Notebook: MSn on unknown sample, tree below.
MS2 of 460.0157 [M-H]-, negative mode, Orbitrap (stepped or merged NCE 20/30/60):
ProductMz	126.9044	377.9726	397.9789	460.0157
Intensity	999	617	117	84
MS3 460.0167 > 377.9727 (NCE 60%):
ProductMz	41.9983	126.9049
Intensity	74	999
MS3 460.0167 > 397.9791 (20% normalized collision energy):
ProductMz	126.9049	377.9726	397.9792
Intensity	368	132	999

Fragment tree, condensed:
C16H16FIN3O4- -(C2H7FO2)-> C14H9IN3O2-
C16H16FIN3O4- -(C2H6O2)-> C14H10FIN3O2-
Formula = C16H17FIN3O4
Smiles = Cc1cc(C(=O)NOCCO)c(Nc2ccc(I)cc2F)n(C)c1=O
